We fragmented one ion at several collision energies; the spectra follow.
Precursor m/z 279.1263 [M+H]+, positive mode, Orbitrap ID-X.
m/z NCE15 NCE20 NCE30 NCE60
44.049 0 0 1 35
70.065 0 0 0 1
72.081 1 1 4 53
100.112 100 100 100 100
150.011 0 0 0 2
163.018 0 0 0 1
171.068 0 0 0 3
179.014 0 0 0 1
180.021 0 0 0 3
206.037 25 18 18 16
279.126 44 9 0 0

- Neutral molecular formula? C15H19ClN2O
- 2D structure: c1cc(Cl)c2cccnc2c1OCCN(CC)CC
